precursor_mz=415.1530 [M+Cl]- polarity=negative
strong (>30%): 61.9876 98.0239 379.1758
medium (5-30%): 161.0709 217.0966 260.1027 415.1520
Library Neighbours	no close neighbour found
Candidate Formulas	C14H29FN6OS2 (+2.0 ppm), C21H24N4O3 (-3.3 ppm), C11H27F3N6O3S (+4.9 ppm); 37 CHNOPSFCl formulas within 5 ppm
Formula	C21H24N4O3
Smiles	O=C(CCNC(=O)C1CC(=O)N(Cc2ccccc2)C1)NCc1cccnc1
Instrument	Orbitrap ID-X
Collision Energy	NCE 20/30/60 merged
